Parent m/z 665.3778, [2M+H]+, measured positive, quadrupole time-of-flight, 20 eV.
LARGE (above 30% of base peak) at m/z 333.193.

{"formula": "C17H24N4O3", "fragments": "333.193 C17H25N4O3+"}
